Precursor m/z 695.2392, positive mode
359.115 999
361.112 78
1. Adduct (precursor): [2M+Na]+
2. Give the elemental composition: C15H20N4O3S
3. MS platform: Bruker timsTOF Pro 2
4. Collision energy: 40 eV
5. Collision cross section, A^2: 253.7
